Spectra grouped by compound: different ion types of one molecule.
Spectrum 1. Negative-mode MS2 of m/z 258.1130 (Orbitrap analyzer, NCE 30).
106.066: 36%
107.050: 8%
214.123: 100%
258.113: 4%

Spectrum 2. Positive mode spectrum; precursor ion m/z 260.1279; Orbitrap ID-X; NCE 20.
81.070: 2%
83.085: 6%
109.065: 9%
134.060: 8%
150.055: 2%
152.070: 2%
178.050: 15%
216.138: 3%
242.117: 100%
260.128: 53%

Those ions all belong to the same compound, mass 259.1203 from 258.1130 as [M-H]-, 259.1206 from 260.1279 as [M+H]+.
From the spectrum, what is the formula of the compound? C15H17NO3. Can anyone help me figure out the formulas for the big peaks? from the [M-H]- precursor, 214.123 C14H16NO-; 107.050 C7H7O-; 106.066 C7H8N-. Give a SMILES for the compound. Cc1ccc(NC(=O)C2C3CCCC32)cc1C(=O)O.
